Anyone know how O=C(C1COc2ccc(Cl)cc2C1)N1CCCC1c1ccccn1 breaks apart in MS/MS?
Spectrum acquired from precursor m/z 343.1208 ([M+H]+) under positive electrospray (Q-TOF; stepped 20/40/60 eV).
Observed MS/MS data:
* 80.0504[10] "C5H6N+"
* 103.0548[10] "C8H7+"
* 117.0581[14] "C8H7N+"
* 132.0815[24] "C9H10N+"
* 149.1081[36] "C9H13N2+"
* 167.0263[10] "C9H8ClO+"
* 343.1217[100] "C19H20ClN2O2+"
CCS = 176.4
